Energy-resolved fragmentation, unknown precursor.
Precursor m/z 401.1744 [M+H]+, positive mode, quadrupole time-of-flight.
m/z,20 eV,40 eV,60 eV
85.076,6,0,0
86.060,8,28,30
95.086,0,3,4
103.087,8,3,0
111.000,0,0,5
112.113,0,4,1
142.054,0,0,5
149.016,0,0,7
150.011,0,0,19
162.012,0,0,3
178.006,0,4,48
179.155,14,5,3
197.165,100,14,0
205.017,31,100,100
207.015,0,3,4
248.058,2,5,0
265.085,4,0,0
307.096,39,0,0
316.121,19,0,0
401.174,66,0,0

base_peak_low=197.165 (C11H21N2O+); base_peak_high=205.017 (C10H6ClN2O+)
Q: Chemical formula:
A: C21H25ClN4O2
Q: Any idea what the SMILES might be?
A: CC(=O)N1CCN(C(=O)c2c[nH]nc2-c2cccc(Cl)c2)CC12CCCCC2
